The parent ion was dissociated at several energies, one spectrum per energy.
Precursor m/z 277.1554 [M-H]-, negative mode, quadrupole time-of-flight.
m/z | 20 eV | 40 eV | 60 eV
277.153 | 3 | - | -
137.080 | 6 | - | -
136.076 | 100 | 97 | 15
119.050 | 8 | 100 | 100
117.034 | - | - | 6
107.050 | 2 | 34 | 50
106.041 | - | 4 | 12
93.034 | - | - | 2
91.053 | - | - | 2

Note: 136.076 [C8H10NO-] is the top peak at low CE, replaced by 119.050 [C8H7O-] once the energy is high.
{"fragments": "136.076 C8H10NO-, 119.050 C8H7O-, 107.050 C7H7O-, 106.041 C7H6O-", "formula": "C15H22N2O3", "smiles": "O=C(NCCc1ccccc1O)NC1CCCOCC1"}
